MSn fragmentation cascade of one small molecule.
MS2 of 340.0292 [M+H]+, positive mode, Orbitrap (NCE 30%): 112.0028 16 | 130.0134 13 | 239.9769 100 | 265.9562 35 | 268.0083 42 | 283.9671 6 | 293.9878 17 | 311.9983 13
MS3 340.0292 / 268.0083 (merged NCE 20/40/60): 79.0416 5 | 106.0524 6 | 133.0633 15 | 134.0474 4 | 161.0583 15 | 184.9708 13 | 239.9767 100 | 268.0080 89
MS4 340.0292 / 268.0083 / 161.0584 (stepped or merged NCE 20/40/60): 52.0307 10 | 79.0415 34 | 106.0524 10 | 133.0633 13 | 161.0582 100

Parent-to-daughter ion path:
C13H15BrN3O3+, minus C3H4O2 gives C10H11BrN3O+
Which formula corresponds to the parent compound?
C13H14BrN3O3
Q: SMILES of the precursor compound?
CCOc1nc(C(=O)N(CC)c2ccc(Br)cn2)co1
